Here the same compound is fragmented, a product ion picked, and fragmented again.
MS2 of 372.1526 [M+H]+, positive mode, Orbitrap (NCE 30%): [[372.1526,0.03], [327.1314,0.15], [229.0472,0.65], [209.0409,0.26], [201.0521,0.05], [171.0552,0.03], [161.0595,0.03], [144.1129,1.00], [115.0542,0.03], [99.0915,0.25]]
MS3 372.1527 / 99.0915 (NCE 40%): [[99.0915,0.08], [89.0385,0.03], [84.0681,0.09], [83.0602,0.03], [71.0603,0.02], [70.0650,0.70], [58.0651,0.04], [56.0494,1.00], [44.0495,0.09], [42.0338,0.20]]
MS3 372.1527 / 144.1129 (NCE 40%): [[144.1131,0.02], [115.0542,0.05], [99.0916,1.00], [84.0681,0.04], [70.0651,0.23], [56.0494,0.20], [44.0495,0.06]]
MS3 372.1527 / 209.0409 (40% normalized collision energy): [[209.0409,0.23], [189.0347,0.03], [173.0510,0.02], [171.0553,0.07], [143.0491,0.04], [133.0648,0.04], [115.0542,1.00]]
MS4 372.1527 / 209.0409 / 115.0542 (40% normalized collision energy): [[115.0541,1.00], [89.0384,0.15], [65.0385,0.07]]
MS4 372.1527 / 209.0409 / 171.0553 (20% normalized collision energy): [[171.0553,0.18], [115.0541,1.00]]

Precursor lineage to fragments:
C17H21F3N3O3+, minus C12H10F3NO3 gives C5H11N2+
C17H21F3N3O3+, minus C11H7F3O2 gives C6H14N3O+
C17H21F3N3O3+, minus C6H14FN3O gives C11H7F2O2+, minus C2F2O2 gives C9H7+
Q: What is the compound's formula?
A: C17H20F3N3O3
Q: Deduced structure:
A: NC(=O)CN1CCN(C(=O)C2CC2c2ccc(OC(F)(F)F)cc2)CC1
